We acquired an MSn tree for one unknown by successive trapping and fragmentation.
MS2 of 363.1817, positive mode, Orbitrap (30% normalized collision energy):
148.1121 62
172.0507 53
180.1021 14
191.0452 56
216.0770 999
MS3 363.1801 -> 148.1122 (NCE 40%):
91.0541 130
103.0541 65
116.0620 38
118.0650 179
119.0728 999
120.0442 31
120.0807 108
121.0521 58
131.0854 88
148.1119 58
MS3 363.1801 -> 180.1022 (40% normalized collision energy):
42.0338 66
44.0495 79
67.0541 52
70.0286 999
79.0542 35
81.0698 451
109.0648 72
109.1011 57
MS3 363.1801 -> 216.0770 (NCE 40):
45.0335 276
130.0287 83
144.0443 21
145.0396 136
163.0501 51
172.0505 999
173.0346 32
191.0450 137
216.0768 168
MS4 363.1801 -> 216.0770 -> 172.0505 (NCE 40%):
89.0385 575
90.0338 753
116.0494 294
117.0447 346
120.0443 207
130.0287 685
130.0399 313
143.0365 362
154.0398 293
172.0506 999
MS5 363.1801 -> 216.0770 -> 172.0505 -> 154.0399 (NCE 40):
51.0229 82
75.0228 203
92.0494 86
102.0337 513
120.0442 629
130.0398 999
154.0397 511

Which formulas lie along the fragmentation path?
C21H23N4O2+ -(C11H9N3O2)-> C10H14N+
C21H23N4O2+ -(C10H13N)-> C11H10N3O2+ -(C2H4O)-> C9H6N3O+ -(H2O)-> C9H4N3+
1. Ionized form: [M+H]+
2. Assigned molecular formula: C21H22N4O2
3. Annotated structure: CCc1ccc(C2CNCCN2C(=O)c2n[nH]c(=O)c3ccccc23)cc1
